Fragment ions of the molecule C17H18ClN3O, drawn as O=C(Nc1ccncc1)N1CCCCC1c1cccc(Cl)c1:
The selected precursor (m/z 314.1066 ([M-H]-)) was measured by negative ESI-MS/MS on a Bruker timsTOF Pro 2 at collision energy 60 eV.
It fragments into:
masses = [78.034,91.029,91.034,93.046,119.025,121.040]
heights = [635,111,103,999,600,83]
